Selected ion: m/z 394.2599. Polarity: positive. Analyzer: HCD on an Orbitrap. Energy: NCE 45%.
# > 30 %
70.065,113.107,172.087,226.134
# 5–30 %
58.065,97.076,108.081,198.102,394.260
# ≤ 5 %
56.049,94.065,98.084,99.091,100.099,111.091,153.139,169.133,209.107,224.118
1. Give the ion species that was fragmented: [M+H]+
2. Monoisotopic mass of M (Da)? 393.2529
3. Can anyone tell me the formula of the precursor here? C23H32N5O+
4. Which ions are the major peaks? 226.134 C14H16N3+, 172.087 C10H10N3+, 113.107 C6H13N2+
5. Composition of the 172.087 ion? C10H10N3+
6. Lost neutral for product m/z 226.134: C9H16N2O
7. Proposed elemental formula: C23H31N5O
8. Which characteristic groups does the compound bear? tertiary amine; nitrile; pyridine; piperidine; piperazine; alkyne
9. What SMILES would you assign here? CN1CCN(CC#CCOC2CCN(c3nc4c(cc3C#N)CCC4)CC2)CC1
